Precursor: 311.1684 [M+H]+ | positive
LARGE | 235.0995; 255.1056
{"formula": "C15H20F2N4O", "precursor_ion": "C15H21F2N4O+", "smiles": "FC1(F)CCC(C(=O)Nc2nn(C(C)(C)C)cc2C#N)CC1", "instrument": "Bruker timsTOF Pro 2", "collision_energy": "20 eV", "ccs": "179.9"}
